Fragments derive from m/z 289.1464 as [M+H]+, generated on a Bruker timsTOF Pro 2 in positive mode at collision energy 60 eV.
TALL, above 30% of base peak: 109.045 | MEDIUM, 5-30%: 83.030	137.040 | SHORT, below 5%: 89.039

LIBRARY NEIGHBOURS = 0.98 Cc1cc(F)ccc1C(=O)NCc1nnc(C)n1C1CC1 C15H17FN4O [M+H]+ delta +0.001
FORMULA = C15H17FN4O
PRECURSOR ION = C15H18FN4O+
DIAGNOSTIC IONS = 109.045 = fluorobenzyl
SMILES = Cc1cc(F)ccc1C(=O)N1CCCCC1c1nc[nH]n1
